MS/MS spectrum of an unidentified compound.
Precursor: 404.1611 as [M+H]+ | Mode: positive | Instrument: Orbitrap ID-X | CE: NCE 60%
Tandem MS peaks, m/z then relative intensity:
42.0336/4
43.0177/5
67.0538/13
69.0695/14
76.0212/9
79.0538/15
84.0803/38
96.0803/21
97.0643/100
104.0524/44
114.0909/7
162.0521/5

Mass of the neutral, [M+H]+ basis: 404.1611 - 1.0073 = 403.1538 Da
62 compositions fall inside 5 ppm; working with C18H24F3N3O2S (-0.8 ppm; RDBE 7).
Breaking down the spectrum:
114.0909 C6H12NO+, loss of C12H13F3N2OS
104.0524 C4H10NS+, loss of C14H15F3N2O2
97.0643 C6H9O+, loss of C12H16F3N3OS
96.0803 C6H10N+, loss of C12H15F3N2O2S
84.0803 C5H10N+, loss of C13H15F3N2O2S
79.0538 C6H7+, loss of C12H18F3N3O2S
76.0212 C2H6NS+, loss of C16H19F3N2O2
69.0695 C5H9+, loss of C13H16F3N3O2S
67.0538 C5H7+, loss of C13H18F3N3O2S
Fragment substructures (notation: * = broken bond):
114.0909 *NCC1(*)CCOCC1
104.0524 *N1CCSCC1
97.0643 *CC1(*)CCOCC1
79.0538 *c1cccc(*)c1
Record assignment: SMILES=O=C(NCC1(N2CCSCC2)CCOCC1)Nc1cccc(C(F)(F)F)c1; formula=C18H24F3N3O2S
